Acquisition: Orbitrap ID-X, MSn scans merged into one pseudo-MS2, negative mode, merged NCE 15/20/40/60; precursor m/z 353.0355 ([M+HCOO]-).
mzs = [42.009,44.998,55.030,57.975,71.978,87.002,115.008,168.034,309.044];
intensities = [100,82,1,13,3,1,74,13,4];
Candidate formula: C8H8N10S2. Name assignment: 3,6-bis[(1-methyl-1H-tetraazol-5-yl)sulfanyl]pyridazine. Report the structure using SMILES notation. Cn1nnnc1Sc1ccc(Sc2nnnn2C)nn1.
